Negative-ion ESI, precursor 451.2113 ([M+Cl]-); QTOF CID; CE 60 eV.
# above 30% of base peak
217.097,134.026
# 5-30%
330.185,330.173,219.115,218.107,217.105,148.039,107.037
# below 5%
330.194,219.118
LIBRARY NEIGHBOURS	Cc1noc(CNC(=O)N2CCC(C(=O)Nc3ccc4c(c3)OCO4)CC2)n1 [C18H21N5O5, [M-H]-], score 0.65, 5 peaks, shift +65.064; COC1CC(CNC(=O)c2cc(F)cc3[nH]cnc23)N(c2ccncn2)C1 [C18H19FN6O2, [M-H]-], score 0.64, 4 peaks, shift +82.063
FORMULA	C22H32N4O4
FRAGMENTS	217.097 C12H13N2O2-; 148.039 C8H6NO2-; 134.026 C7H4NO2-
SMILES	CC(C)NC(=O)N1CCCC(C(=O)Nc2cccc(OCC(=O)N3CCCC3)c2)C1
